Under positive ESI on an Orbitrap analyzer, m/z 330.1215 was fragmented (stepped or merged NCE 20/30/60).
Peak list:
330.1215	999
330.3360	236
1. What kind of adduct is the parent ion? [M+Na]+
2. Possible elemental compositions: C9H19FN7O2P (+0.3 ppm), C11H22F4NO2P (-0.5 ppm), C18H17N3O2 (+0.7 ppm), C12H23Cl2N5 (-2.5 ppm), C16H22NO3P (-4.7 ppm); 17 CHNOPSFCl formulas within 5 ppm
3. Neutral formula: C18H17N3O2
